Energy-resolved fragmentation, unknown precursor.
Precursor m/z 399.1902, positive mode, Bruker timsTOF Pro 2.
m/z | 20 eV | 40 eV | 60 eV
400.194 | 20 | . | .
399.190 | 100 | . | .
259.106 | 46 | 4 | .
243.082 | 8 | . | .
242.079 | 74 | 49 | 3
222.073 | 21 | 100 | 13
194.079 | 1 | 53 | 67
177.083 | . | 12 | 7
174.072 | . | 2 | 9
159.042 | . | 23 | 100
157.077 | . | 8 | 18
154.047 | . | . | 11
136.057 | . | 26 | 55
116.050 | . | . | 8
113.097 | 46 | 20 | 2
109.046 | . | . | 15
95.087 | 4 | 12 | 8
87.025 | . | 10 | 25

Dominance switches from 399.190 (C20H26F3N2O3+) to 159.042 (C8H6F3+) across the collision energy range.
adduct: [M+H]+
fragments: 259.106 C12H14F3N2O+; 242.079 C12H11F3NO+; 159.042 C8H6F3+; 113.097 C7H13O+; 95.087 C7H11+
formula: C20H25F3N2O3
smiles: CCC1(C(=O)NC2CC(=O)N(Cc3ccccc3C(F)(F)F)C2)CCOCC1
